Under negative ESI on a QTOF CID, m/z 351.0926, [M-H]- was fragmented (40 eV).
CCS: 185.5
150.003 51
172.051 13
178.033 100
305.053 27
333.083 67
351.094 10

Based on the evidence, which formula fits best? C18H16N4O2S. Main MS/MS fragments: 333.083 C18H13N4OS-, 178.033 C9H8NOS-, 172.051 C9H6N3O-, 150.003 C7H4NOS-. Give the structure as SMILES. NC(=O)c1c(NC(=O)c2cnc3ccccc3n2)sc2c1CCCC2.
